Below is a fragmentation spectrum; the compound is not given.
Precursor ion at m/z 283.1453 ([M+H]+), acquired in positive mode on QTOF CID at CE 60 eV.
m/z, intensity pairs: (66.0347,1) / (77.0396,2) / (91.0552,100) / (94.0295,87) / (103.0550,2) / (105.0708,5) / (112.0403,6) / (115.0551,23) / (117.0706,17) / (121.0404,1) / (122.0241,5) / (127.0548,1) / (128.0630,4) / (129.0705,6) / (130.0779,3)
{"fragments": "129.0705 C10H9+, 117.0706 C9H9+, 115.0551 C9H7+, 94.0295 C5H4NO+, 91.0552 C7H7+", "formula": "C17H18N2O2", "rdbe": "10", "groups": "amide, phenol, benzene ring, pyridine, pyrrolidine", "smiles": "O=C(c1ncccc1O)N1CCCC1Cc1ccccc1", "name": "2-(2-benzylpyrrolidine-1-carbonyl)pyridin-3-ol"}
